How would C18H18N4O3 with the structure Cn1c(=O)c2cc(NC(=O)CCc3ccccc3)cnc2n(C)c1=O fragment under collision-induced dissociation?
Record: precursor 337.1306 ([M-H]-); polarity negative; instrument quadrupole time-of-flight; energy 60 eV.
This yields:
190.050 / 1000; 160.016 / 438; 133.028 / 265; 217.037 / 155 = C9H5N4O3-; 230.043 / 104 = C10H6N4O3-; 132.019 / 77; 245.069 / 73 = C11H9N4O3-; 106.019 / 58.
CCS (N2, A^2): 187.3
